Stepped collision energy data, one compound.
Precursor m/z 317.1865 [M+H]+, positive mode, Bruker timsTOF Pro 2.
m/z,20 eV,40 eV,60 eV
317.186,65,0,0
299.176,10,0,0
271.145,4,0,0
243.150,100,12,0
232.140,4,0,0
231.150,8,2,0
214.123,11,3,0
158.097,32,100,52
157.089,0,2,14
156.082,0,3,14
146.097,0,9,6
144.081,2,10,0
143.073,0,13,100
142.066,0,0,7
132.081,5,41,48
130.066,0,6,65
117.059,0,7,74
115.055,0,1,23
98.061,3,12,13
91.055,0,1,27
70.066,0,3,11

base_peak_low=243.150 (C15H19N2O+); base_peak_high=143.073 (C10H9N+)
FRAGMENTS	299.176 C18H23N2O2+, 243.150 C15H19N2O+, 214.123 C14H16NO+, 158.097 C11H12N+, 157.089 C11H11N+, 156.082 C11H10N+, 144.081 C10H10N+, 143.073 C10H9N+
FORMULA	C18H24N2O3
SMILES	CCOCC(=O)N1CC(CCN2CCCC2=O)c2ccccc21
